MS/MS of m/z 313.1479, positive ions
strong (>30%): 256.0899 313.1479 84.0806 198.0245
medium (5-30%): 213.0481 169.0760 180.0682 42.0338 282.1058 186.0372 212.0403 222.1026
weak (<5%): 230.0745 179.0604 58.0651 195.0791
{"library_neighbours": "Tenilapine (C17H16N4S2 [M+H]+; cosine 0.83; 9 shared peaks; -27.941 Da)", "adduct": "[M+H]+", "neutral_mass": "312.1409", "candidate_formulas": "C17H20N4S (-0.8 ppm), C9H24N6O2S2 (+1.3 ppm), C12H23F2N2O3P (-2.6 ppm), C14H26F2OS2 (+4.2 ppm), C14H27ClFO2P (-4.8 ppm); 16 CHNOPSFCl formulas within 5 ppm", "formula": "C17H20N4S", "fragments": "282.1058 C16H16N3S+; 256.0899 C14H14N3S+; 213.0481 C12H9N2S+; 198.0245 C11H6N2S+; 186.0372 C11H8NS+; 169.0760 C11H9N2+; 84.0806 C5H10N+; 42.0338 C2H4N+", "class": "Organoheterocyclic compounds / Benzodiazepines", "smiles": "N1c2ccccc2N=C(N2CCN(C)CC2)c2cc(C)sc21", "name": "olanzapine", "instrument": "Orbitrap ID-X", "collision_energy": "NCE 20/30/45/60 merged"}
